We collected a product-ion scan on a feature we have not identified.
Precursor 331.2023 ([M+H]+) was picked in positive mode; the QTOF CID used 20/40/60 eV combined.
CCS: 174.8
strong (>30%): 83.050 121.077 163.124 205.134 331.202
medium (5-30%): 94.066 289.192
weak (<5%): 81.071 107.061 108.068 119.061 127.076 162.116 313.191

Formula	C19H26N2O3
Smiles	C(C)(=O)N1CC(C)CN(C(=O)CC2CCOCC2)c2ccccc21
